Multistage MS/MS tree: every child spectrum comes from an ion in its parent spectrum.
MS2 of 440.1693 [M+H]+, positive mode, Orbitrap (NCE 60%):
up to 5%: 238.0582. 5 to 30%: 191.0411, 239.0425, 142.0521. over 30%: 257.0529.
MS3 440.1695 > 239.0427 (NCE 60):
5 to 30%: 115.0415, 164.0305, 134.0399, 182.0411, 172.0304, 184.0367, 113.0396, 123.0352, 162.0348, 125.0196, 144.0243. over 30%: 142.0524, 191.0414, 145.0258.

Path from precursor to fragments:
C23H21F3N5O+ -(C12H15N3)-> C11H6F3N2O+
Formula: C23H20F3N5O
Smiles: c1(C(=O)N2CCCN(c3ccc(C#N)cc3)CC2)ccn(-c2cccc(C(F)(F)F)c2)n1
